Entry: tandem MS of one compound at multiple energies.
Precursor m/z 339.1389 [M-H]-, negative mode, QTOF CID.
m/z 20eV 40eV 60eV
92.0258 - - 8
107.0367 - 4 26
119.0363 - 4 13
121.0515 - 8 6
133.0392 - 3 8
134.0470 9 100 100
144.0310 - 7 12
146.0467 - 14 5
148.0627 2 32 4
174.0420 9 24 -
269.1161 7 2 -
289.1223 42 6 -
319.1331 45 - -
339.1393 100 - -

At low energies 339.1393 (C14H17F2N6O2-) dominates the spectrum; 134.0470 (C5H4N5-) does so at high energies.
1. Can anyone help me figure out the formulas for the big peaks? 319.1331 C14H16FN6O2-; 289.1223 C13H14FN6O-; 174.0420 C7H4N5O-; 148.0627 C6H6N5-; 146.0467 C6H4N5-; 144.0310 C6H2N5-; 134.0470 C5H4N5-; 119.0363 C5H3N4-
2. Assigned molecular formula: C14H18F2N6O2
3. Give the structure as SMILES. Nc1ncnc2c1ncn2CC(=O)NC(CCO)C1CC(F)(F)C1
